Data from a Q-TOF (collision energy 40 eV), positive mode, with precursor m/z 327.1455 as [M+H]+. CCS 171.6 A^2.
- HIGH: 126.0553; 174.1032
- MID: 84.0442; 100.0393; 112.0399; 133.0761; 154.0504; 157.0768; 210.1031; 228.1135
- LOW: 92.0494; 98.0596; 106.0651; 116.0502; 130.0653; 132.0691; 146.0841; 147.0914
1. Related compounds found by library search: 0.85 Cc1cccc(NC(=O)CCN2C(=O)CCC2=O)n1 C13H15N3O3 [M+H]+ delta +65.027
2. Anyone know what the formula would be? C17H18N4O3
3. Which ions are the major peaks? 174.1032 C10H12N3+, 154.0504 C7H8NO3+, 126.0553 C6H8NO2+
4. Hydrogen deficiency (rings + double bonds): 11
5. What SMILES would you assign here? Cc1ccnn1-c1cccc(NC(=O)CCN2C(=O)CCC2=O)c1
